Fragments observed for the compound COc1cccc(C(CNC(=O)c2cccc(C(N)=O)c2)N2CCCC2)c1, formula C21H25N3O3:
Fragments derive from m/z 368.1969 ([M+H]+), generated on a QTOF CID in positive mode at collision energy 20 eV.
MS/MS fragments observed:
297.124 1.00 <C17H17N2O3+>; 368.198 0.46 <C21H26N3O3+>; 148.040 0.29 <C8H6NO2+>; 72.081 0.07 <C4H10N+>; 280.097 0.03 <C17H14NO3+>
Collision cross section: 193.4
